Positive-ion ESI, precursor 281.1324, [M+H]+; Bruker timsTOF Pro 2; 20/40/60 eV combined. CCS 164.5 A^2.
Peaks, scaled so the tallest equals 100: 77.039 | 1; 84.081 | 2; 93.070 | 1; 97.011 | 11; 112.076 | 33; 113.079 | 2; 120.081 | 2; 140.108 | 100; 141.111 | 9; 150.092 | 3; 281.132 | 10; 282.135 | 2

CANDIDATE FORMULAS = C14H17F5 (+0.3 ppm), C14H20N2O2S (+2.1 ppm), C13H22ClFO3 (+3.5 ppm), C12H22FO4P (+4.1 ppm); 23 CHNOPSFCl formulas within 10 ppm
FORMULA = C14H20N2O2S
PRECURSOR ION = C14H21N2O2S+
FRAGMENTS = 150.092 C9H12NO+, 140.108 C8H14NO+, 112.076 C6H10NO+, 97.011 C5H5S+
SMILES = O=C(NCc1cccs1)C1(N2CCOCC2)CCC1
